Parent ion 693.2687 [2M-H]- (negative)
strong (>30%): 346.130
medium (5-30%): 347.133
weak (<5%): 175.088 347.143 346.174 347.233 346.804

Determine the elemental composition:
C19H17N5O2
Annotate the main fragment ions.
346.130 C19H16N5O2-; 175.088 C10H11N2O-
Determine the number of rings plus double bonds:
14
Resolved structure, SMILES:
CC1(C)C(=O)Nc2ccc(C(=O)Nc3ccc(-n4cncn4)cc3)cc21
Instrument:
Bruker timsTOF Pro 2
Which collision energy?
40 eV
CCS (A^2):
265.3
